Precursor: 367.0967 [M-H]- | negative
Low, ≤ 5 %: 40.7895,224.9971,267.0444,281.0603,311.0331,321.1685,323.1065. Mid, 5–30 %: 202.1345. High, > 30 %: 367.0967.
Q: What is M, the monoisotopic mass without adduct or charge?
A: 368.1042
Q: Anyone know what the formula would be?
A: C16H20N2O6S
Q: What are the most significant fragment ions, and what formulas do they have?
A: 323.1065 C15H19N2O4S-
Q: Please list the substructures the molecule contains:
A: carboxylic acid; ester; thiophene; pyrimidine
Q: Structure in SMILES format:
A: Cc1c(C(=O)O)sc2[nH]c(=O)n(C(C)(C)C(=O)OC(C)(C)C)c(=O)c12
Q: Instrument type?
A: Orbitrap ID-X
Q: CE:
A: NCE 20
